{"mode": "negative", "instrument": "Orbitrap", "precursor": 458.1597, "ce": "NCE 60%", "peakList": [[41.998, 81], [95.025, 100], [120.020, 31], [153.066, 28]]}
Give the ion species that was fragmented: [M+Cl]-
Composition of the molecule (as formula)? C22H25N5O4
Give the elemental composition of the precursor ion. C22H25ClN5O4-
What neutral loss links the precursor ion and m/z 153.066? C15H16ClN3O2
Note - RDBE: 13
Molecular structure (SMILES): c1cccc2c1C(NC(=O)C1CCCCN1C(=O)c1ccc(=O)[nH]n1)CCN2C(C)=O
